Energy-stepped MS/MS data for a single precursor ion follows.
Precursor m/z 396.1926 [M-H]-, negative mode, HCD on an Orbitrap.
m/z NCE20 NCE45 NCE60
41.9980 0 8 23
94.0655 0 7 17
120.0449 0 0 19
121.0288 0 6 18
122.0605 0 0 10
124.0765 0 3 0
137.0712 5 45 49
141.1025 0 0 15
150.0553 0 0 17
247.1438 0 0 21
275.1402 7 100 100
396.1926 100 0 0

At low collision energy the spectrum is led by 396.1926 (C22H26N3O4-); at high energy, 275.1402 (C15H19N2O3-) takes over.
FORMULA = C22H27N3O4
SMILES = Cc1cc(C)c(C(=O)N2CCC(CC(=O)NCc3ccc4c(c3)OCO4)CC2)[nH]1
NAME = N-[(2H-1,3-BENZODIOXOL-5-YL)METHYL]-2-[1-(3,5-DIMETHYL-1H-PYRROLE-2-CARBONYL)PIPERIDIN-4-YL]ACETAMIDE
